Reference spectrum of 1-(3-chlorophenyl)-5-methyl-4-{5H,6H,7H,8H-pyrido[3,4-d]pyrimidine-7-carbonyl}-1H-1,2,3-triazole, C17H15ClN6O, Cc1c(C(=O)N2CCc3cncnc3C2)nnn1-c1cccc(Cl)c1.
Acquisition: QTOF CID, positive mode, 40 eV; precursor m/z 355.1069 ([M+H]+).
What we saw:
107.0610,0.395[C6H7N2+] 120.0568,0.095 134.0720,1.000[C7H8N3+] 135.0794,0.829 152.0264,0.183 172.0873,0.093 192.0220,0.240 194.0373,0.604 200.0827,0.089 236.1192,0.123 264.1376,0.079 284.0826,0.246
Collision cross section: 195.4
